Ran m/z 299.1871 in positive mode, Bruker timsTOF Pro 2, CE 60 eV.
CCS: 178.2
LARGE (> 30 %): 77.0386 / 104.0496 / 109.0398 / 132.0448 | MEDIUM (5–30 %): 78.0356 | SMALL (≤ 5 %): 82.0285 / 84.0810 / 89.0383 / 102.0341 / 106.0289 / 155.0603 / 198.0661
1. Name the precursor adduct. [M+H]+
2. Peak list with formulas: 132.0448 C8H6NO+; 109.0398 C5H5N2O+; 77.0386 C6H5+
3. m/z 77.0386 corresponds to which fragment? C6H5+
4. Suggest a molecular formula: C17H22N4O
5. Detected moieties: amide, tertiary amine, benzene ring, piperidine, pyrazole
6. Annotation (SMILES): Cn1cc(C(=O)Nc2cccc(CN3CCCCC3)c2)cn1
